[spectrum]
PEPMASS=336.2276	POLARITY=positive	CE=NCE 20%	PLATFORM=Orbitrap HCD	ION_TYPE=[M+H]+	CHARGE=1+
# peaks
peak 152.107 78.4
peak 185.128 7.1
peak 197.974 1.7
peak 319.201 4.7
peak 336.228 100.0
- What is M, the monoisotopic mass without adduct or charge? 335.2209
- Based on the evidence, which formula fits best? C18H29N3O3
- Which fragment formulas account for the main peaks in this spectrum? 319.201 C18H27N2O3+; 185.128 C9H17N2O2+; 152.107 C9H14NO+
- Structural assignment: O=C(CC1CC2CCC(C1)N2)N1CCN(C(=O)C2CCCO2)CC1
